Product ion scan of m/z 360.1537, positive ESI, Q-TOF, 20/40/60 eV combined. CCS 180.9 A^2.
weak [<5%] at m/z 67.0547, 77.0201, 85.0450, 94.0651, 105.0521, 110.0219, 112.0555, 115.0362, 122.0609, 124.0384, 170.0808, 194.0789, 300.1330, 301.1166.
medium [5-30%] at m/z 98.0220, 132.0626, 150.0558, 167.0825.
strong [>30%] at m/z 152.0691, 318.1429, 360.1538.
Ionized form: [M+H]+
Determine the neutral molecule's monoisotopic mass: 359.1457
What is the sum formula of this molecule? C16H20F3N3O3
What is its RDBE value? 7
What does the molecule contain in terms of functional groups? amide; piperidine; trifluoromethyl
Structure, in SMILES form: C1(Cc2nc(C(=O)NC3CCC(C(F)(F)F)N(C(C)=O)C3)co2)CC1
